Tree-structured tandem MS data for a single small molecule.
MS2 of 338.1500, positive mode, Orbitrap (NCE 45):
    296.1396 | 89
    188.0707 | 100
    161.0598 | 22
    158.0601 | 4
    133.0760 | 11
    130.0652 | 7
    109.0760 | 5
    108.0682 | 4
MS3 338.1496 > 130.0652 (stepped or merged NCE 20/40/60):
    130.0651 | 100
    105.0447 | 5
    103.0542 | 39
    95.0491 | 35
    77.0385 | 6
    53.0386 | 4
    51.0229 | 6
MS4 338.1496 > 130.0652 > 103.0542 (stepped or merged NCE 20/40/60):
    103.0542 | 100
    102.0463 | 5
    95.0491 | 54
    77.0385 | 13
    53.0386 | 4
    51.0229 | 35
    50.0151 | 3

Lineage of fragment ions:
C19H20N3O3+ -(C10H12N2O3)-> C9H8N+ -(CHN)-> C8H7+
- Adduct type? [M+H]+
- Neutral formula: C19H19N3O3
- So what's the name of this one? Talampanel
- Enter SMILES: c1c2c(cc3c1OCO3)C(c1ccc(N)cc1)=NN(C(C)=O)C(C)C2
